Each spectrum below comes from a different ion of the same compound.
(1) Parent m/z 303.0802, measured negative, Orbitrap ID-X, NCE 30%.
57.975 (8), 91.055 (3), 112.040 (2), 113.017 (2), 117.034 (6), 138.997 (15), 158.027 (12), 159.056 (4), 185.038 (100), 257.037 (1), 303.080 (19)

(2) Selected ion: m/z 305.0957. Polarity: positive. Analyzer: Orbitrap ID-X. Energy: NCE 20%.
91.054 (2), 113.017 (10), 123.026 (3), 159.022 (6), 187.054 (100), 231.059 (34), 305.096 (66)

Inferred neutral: 304.0875 from 303.0802 as [M-H]-; 304.0884 from 305.0957 as [M+H]+
Deduce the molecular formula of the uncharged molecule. C15H16N2O3S. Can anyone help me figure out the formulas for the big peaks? from the [M-H]- precursor, 185.038 C7H9N2O2S-; 158.027 C6H8NO2S-; 138.997 C5H3N2OS-; 117.034 C8H5O-; 91.055 C7H7-. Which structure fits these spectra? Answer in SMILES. CCOC(=O)Cc1csc(NC(=O)Cc2ccccc2)n1.
